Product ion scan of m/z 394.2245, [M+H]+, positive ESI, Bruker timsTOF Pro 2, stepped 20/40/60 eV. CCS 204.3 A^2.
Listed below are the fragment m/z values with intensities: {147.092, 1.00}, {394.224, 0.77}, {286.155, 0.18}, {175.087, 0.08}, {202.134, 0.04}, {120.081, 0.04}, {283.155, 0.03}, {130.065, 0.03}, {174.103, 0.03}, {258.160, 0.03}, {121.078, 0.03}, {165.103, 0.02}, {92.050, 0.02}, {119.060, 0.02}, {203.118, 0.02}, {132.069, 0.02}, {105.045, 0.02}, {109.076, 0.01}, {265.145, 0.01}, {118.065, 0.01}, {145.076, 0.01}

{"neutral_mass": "393.2165", "precursor_ion": "C22H28N5O2+", "fragments": "286.155 C16H20N3O2+; 283.155 C16H19N4O+; 202.134 C12H16N3+; 175.087 C10H11N2O+; 147.092 C9H11N2+", "formula": "C22H27N5O2", "rdbe": "12", "groups": "amide, aniline nitrogen, pyridine, piperidine, pyrrolidine", "smiles": "Cc1ccc(NC(=O)C2CCCN(C(=O)c3cc(N4CCCC4)ccn3)C2)nc1"}
